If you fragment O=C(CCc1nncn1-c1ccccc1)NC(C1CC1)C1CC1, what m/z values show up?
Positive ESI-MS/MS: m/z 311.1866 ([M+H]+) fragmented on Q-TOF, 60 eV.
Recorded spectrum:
[77.0388, 1000]
[67.0543, 840]
[91.0546, 585]
[172.0872, 516]
[146.0716, 493]
[131.0608, 486]
[158.0715, 419]
[79.0549, 343]
[93.0701, 244]
[65.0392, 236]
[104.0494, 212]
[80.0618, 192]
[95.0857, 183]
[200.0827, 164]
[117.0698, 140]
